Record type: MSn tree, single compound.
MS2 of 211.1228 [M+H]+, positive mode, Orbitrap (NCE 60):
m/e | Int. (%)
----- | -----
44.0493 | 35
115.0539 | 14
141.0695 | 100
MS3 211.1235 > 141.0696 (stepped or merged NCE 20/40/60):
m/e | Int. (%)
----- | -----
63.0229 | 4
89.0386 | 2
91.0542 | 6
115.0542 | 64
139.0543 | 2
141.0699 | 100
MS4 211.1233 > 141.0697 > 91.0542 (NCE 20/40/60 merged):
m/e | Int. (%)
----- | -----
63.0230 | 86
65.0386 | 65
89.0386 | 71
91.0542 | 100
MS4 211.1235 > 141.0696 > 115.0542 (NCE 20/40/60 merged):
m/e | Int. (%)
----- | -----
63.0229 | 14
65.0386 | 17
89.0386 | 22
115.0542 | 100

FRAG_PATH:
C14H15N2+ -(C3H6N2)-> C11H9+ -(C4H2)-> C7H7+
C14H15N2+ -(C3H6N2)-> C11H9+ -(C2H2)-> C9H7+
formula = C14H14N2
class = Benzenoids / Naphthalenes
name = naphazoline
smiles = c1ccc2c(CC3=NCCN3)cccc2c1
